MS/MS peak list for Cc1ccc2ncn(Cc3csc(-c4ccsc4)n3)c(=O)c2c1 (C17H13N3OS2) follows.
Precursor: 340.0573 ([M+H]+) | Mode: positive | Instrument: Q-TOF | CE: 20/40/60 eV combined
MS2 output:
mz,intensity
70.9957,12
110.0064,14
152.9831,4
179.9945,100
340.0583,38
